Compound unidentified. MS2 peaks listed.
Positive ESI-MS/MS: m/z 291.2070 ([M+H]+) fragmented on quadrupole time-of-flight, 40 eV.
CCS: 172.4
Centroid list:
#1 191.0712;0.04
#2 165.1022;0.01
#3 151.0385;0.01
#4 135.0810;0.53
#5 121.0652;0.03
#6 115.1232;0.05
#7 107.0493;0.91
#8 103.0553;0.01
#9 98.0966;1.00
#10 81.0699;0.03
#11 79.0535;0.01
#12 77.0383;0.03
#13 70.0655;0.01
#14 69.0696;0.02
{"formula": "C17H26N2O2", "smiles": "CCOc1ccc(CCC(=O)N2CCC(N)CC2C)cc1"}
